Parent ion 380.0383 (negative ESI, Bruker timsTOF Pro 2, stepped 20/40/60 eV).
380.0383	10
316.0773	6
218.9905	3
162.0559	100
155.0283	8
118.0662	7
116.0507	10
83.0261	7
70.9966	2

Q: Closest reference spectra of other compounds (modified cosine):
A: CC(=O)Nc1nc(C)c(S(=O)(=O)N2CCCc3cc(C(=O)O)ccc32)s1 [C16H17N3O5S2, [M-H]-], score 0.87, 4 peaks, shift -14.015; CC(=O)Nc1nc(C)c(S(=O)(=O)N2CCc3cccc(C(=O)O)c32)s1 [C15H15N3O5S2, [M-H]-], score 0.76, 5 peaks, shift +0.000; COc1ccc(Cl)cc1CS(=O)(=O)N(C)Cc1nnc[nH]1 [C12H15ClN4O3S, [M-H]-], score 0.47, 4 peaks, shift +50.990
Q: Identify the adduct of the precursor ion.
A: [M-H]-
Q: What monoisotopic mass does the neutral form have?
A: 381.0453
Q: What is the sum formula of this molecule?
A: C15H15N3O5S2
Q: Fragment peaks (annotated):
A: 218.9905 C6H7N2O3S2-; 162.0559 C9H8NO2-; 155.0283 C6H7N2OS-; 118.0662 C8H8N-; 116.0507 C8H6N-
Q: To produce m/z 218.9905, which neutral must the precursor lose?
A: C9H7NO2
Q: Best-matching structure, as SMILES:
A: CC(=O)Nc1nc(C)c(S(=O)(=O)N2c3ccccc3CC2C(=O)O)s1
Q: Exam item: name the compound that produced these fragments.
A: 1-[(2-acetamido-4-methyl-1,3-thiazol-5-yl)sulfonyl]-2,3-dihydro-1H-indole-2-carboxylic acid
